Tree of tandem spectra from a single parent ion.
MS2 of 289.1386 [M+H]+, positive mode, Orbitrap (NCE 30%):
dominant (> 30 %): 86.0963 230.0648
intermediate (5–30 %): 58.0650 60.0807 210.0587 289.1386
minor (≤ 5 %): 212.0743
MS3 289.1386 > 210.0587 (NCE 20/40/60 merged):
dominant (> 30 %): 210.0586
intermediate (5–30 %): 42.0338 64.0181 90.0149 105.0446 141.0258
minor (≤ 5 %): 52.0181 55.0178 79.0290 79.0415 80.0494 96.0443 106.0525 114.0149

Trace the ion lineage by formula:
C11H16F3N6+ -(C3H10FN)-> C8H6F2N5+
Which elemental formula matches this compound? C11H15F3N6
Canonical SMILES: CCN(C)CCNc1ccc2nnc(C(F)(F)F)n2n1
